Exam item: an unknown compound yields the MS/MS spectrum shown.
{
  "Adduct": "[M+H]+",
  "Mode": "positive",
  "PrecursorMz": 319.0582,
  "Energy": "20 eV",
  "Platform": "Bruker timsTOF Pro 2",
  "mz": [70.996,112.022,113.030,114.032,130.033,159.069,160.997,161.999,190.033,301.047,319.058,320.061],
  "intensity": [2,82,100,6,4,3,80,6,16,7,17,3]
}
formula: C15H14N2O2S2
smiles: Cc1nc(CS(=O)Cc2cc(-c3ccccc3)no2)cs1
